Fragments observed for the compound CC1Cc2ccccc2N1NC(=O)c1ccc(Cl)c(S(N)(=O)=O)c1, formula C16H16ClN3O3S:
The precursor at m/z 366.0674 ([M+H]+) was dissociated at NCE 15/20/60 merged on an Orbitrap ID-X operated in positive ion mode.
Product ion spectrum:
strong (>30%): 91.054 132.081
medium (5-30%): 117.057
weak (<5%): 105.070 109.065 118.065 248.071
